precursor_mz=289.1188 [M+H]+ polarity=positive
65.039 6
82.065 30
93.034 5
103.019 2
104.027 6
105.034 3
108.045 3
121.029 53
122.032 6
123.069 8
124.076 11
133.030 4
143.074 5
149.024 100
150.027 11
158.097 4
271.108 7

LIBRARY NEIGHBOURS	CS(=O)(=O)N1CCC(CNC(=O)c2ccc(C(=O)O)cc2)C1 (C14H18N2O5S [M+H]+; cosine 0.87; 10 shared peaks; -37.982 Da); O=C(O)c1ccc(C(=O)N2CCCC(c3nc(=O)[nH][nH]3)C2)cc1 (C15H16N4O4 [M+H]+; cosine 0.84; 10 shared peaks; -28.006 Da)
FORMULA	C15H16N2O4
NAME	3-{[2-(3,5-dimethyl-1,2-oxazol-4-yl)ethyl]carbamoyl}benzoic acid
SMILES	Cc1noc(C)c1CCNC(=O)c1cccc(C(=O)O)c1
INSTRUMENT	Bruker timsTOF Pro 2
COLLISION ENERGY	40 eV
CCS	163.5
